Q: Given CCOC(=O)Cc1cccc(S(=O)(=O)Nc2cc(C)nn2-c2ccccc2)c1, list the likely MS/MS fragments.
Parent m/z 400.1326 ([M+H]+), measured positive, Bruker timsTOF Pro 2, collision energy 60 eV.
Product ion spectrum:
92.050 12
130.066 12
131.061 41
145.077 69 C9H9N2+
155.061 28 C10H7N2+
172.088 100 C10H10N3+
Collision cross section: 188.2
